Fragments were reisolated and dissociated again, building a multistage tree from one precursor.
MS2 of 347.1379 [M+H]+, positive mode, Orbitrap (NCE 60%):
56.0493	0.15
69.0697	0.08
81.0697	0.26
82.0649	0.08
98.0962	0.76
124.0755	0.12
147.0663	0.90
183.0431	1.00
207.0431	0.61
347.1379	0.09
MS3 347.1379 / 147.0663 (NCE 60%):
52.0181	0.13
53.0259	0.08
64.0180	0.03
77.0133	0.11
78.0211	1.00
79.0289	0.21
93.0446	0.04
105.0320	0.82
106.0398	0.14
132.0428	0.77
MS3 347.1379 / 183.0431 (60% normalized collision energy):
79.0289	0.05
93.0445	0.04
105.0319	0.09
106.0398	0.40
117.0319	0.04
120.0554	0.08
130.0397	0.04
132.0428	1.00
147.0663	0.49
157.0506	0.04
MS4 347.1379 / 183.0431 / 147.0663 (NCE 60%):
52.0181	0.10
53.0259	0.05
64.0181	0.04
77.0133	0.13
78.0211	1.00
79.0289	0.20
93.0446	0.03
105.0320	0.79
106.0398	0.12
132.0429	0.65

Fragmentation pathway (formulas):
C16H20ClN6O+, minus C9H13ClN2O gives C7H7N4+
C16H20ClN6O+, minus C9H12N2O gives C7H8ClN4+, minus ClH gives C7H7N4+
Provide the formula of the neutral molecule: C16H19ClN6O
Can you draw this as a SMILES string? N(C)(c1nc(Cl)nc2[nH]ccc12)C1CN(C(=O)CC#N)CCC1C
